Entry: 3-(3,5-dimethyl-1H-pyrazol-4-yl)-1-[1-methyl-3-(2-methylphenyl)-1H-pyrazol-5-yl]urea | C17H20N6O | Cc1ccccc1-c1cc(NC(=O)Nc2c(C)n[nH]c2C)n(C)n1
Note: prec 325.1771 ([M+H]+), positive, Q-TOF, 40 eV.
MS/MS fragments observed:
| m/z | rel. int. | ion |
|---|---|---|
| 214.0979 | 100 | C12H12N3O+ |
| 188.1187 | 70 | C11H14N3+ |
| 83.0241 | 11 |  |
| 173.0953 | 10 |  |
| 132.0783 | 9 |  |
| 171.0912 | 8 | C11H11N2+ |
| 130.0655 | 7 |  |
| 131.0725 | 5 |  |
| 144.0813 | 4 |  |
| 91.0545 | 4 | C7H7+ |
| 146.0896 | 4 |  |
| 95.0607 | 4 | C5H7N2+ |
Ion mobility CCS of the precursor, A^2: 185.2
